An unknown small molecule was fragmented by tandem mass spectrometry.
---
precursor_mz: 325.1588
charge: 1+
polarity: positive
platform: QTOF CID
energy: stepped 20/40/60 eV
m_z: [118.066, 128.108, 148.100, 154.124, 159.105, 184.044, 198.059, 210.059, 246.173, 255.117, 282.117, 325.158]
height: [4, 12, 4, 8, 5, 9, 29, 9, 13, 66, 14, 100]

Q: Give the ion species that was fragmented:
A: [M+H]+
Q: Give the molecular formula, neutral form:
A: C16H24N2O3S
Q: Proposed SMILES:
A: CC(C)C(=O)N1CCCN(c2ccccc2S(C)(=O)=O)CC1
